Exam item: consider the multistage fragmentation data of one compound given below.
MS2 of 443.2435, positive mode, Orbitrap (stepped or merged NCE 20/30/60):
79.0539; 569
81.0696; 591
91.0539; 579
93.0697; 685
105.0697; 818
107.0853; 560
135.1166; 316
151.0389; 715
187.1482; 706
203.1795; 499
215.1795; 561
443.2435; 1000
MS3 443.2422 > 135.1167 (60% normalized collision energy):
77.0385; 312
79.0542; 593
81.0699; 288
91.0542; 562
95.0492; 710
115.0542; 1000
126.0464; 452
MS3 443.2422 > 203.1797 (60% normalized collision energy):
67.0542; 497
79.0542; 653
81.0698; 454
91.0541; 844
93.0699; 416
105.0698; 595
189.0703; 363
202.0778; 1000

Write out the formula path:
C26H35O6+ -(C16H20O6)-> C10H15+
C26H35O6+ -(C11H12O6)-> C15H23+
ADDUCT: [M+H]+
FORMULA: C26H34O6
CLASS: Lipids and lipid-like molecules > Steroids and steroid derivatives > Steroid lactones
NP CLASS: Terpenoids; Steroids
SMILES: CC(=O)OC1C(c2ccc(=O)oc2)C2(C)CCC3C(CCC4CC(O)CCC43C)C23OC13
NAME: Cinobufagin
